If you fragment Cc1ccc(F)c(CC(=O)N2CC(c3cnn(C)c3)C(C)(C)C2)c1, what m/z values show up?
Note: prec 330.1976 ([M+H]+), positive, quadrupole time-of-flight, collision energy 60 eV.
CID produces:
m/z & INTENSITY (%) & label \\
123.061 & 100 & C8H8F+ \\
95.060 & 55 & C5H7N2+ \\
103.054 & 16 & C8H7+ \\
77.039 & 13 & C6H5+ \\
83.060 & 5 & C4H7N2+ \\
147.092 & 4 & C9H11N2+ \\
98.097 & 3 & C6H12N+ \\
97.045 & 3 & C6H6F+ \\
151.124 & 3 &  \\
133.077 & 3 &  \\
109.076 & 3 & C6H9N2+ \\
